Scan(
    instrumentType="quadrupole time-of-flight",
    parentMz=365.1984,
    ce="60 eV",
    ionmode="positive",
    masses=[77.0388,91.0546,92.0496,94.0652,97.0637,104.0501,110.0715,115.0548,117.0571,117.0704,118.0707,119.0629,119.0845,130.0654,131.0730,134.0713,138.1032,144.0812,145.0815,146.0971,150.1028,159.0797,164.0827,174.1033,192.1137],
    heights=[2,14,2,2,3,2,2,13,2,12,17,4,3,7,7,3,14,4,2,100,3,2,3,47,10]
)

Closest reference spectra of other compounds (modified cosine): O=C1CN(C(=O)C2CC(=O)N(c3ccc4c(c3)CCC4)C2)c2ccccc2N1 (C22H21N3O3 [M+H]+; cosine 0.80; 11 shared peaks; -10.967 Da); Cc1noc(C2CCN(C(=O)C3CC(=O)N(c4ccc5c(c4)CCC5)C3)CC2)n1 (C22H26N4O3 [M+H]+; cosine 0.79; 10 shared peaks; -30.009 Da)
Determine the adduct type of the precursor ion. [M+H]+
What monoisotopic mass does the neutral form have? 364.1899
Possible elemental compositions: C21H24N4O2 (+3.3 ppm), C21H32OS2 (+4.6 ppm), C11H28N10S2 (-7.9 ppm), C14H29FN6S2 (+8.8 ppm); 46 CHNOPSFCl formulas within 10 ppm
Empirical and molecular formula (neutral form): C21H24N4O2
What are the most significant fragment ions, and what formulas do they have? 174.1033 C10H12N3+; 146.0971 C10H12N+; 91.0546 C7H7+
m/z 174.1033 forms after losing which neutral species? C11H13NO2
Functional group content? amide, lactam, benzene ring, pyrazole
Annotated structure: Cc1c(C2CC2)n[nH]c1NC(=O)C1CC(=O)N(c2ccc3c(c2)CCC3)C1
